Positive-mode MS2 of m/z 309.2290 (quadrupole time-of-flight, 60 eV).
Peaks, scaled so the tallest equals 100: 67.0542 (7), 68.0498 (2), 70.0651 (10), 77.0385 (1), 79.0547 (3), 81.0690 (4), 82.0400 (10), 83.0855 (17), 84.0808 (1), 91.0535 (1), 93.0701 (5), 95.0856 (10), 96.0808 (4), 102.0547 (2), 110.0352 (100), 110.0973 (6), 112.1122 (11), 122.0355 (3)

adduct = [M+H]+
formula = C16H28N4O2
smiles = COC1(C)CCCN(C(=O)Nc2cnn(C(C)(C)C)c2)CC1
name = N-(1-tert-butyl-1H-pyrazol-4-yl)-4-methoxy-4-methylazepane-1-carboxamide
